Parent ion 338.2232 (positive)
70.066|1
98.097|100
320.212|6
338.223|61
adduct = [M+H]+
candidate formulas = C21H27N3O (+1.5 ppm), C20H32ClNO (-3.9 ppm), C16H27F4N3 (+5.4 ppm), C16H33FNO3P (-6.8 ppm), C15H32ClN3O3 (+8.0 ppm); 17 CHNOPSFCl formulas within 10 ppm
formula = C21H27N3O
rdbe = 10
groups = amide, tertiary amine, aniline nitrogen, benzene ring, piperidine
name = 2-(4-methylphenyl)-N-{2-[(1-methylpiperidin-4-yl)amino]phenyl}acetamide
smiles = Cc1ccc(CC(=O)Nc2ccccc2NC2CCN(C)CC2)cc1
instrument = Bruker timsTOF Pro 2
collision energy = 20 eV
ccs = 178.0
